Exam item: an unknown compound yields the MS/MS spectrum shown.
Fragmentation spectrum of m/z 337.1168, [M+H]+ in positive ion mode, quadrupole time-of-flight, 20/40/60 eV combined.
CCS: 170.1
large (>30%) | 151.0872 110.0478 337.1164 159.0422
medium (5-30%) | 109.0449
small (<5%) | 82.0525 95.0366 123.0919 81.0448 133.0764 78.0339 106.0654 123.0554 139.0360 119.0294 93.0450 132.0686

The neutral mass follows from [M+H]+ as 337.1168 - 1.0073 = 336.1095 Da.
formula_candidates=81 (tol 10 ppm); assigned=C17H15F3N2O2; error=+2.9 ppm; rdbe=10
Interpreting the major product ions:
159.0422 C8H6F3+, loss of C9H10N2O2
123.0919 C7H11N2+, loss of C10H5F3O2
110.0478 C5H6N2O+, loss of C12H10F3O
109.0449 C7H6F+, loss of C10H10F2N2O2
95.0366 C5H5NO+, loss of C12H11F3NO
82.0525 C4H6N2+, loss of C13H10F3O2
81.0448 C4H5N2+, loss of C13H11F3O2
Fragment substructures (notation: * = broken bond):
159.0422 *Cc1ccccc1C(F)(F)F
95.0366 *Oc1ncccc1*
Taken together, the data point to 1-{3-methyl-1H,2H,3H-pyrido[2,3-b][1,4]oxazin-1-yl}-2-[2-(trifluoromethyl)phenyl]ethan-1-one (C17H15F3N2O2; CC1CN(C(=O)Cc2ccccc2C(F)(F)F)c2cccnc2O1).
